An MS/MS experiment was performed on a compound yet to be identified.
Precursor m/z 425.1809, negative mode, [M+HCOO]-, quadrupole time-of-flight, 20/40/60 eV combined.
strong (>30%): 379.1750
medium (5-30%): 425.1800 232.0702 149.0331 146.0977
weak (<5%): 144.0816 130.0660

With [M+HCOO]- as the ion type, we get M = 425.1809 - 44.9982 = 380.1827.
Taking C19H23F3N4O from the 70 candidates at 10 ppm (+0.8 ppm error, RDBE 9).
The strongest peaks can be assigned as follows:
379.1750 C19H22F3N4O-, loss of formic acid from the adduct (CH2O2)
232.0702 C9H9F3N3O-, loss of C11H15NO2
149.0331 C5H4F3N2-, loss of C15H20N2O3
146.0977 C10H12N-, loss of C10H12F3N3O3
130.0660 C9H8N-, loss of C11H16F3N3O3
Substructure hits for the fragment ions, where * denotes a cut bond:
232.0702 *CCC(=O)NCc1cn(C)nc1C(F)(F)F
149.0331 *c1cn(C)nc1C(F)(F)F
146.0977 *N1c2ccccc2CCC1C
130.0660 *C1CCc2ccccc2N1*
Our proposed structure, CC1CCc2ccccc2N1CCC(=O)NCc1cn(C)nc1C(F)(F)F, matches the formula C19H23F3N4O.
